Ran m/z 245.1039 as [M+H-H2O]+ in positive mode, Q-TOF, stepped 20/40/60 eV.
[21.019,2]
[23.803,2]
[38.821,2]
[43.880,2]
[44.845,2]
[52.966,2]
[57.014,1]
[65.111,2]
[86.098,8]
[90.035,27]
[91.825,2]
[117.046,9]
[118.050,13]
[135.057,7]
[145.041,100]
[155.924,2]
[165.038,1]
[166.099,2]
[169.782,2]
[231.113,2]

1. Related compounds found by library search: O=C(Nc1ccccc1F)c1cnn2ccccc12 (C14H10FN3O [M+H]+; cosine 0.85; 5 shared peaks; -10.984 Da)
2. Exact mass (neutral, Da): 262.1066
3. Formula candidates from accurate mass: C12H14N4O3 (+2.3 ppm), C9H18ClF3N2O (+4.6 ppm), C7H15ClN8O (+5.5 ppm); 16 CHNOPSFCl formulas within 10 ppm
4. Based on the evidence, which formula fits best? C12H14N4O3
5. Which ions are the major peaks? 145.041 C8H5N2O+; 117.046 C7H5N2+
6. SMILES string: O=C(CNC(=O)c1ccc2[nH]ncc2c1)NCCO
